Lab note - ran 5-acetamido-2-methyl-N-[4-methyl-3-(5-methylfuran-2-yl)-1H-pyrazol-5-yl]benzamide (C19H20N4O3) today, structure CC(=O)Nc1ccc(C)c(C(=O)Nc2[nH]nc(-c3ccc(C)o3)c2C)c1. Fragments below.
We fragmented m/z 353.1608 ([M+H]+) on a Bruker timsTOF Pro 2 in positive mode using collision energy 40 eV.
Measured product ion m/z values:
**STRONG (30-100%)** 106.065 [C7H8N+]	148.076 [C9H10NO+]	176.071 [C10H10NO2+]
**MEDIUM (5-30%)** 79.054	107.049
**WEAK (0-5%)** 77.039 [C6H5+]	120.081 [C8H10N+]	134.060 [C8H8NO+]
Collision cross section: 181.1
